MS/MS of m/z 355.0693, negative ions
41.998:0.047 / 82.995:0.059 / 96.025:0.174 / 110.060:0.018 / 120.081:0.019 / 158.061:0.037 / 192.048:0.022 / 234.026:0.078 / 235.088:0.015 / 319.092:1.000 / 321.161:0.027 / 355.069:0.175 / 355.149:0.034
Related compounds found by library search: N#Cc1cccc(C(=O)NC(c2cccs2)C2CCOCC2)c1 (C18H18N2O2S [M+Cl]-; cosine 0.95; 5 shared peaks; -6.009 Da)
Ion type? [M+Cl]-
Composition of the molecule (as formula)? C16H17FN2O2S
Q: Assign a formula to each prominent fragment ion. 319.092 C16H16FN2O2S-, 96.025 C5H3FN-, 82.995 C4H3S-, 41.998 CNO-
Losses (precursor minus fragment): ClH (hydrogen chloride) to 319.092
Proposed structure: O=C(NC(c1cccs1)C1CCOCC1)c1cncc(F)c1
Instrument: Orbitrap ID-X
CE: stepped or merged NCE 15/20/60
